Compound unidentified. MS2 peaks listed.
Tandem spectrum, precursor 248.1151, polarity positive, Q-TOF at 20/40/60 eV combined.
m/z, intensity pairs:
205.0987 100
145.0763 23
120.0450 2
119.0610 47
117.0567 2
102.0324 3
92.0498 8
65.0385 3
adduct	[M+H]+
formula	C11H13N5O2
smiles	COC(C)C(=O)Nc1ccc(-c2nnn[nH]2)cc1
